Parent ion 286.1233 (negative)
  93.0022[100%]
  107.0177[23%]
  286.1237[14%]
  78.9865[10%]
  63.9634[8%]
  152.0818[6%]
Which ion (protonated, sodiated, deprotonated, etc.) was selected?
[M-H]-
Possible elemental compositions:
C10H15F2N7O (-0.1 ppm), C12H21N3O3S (+0.7 ppm), C7H16F3N7O2 (-4.1 ppm), C11H24Cl2FN3 (-8.9 ppm), C14H19F2NO3 (-9.5 ppm); 29 CHNOPSFCl formulas within 10 ppm
Deduce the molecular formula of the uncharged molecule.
C12H21N3O3S
Major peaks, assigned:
107.0177 C3H7O2S-, 93.0022 C2H5O2S-, 78.9865 CH3O2S-
Write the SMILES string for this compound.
CCn1nc(C)cc1C(=O)NC(C)CS(=O)(=O)CC
Instrument:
Bruker timsTOF Pro 2
CE:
20 eV
Collision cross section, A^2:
168.0
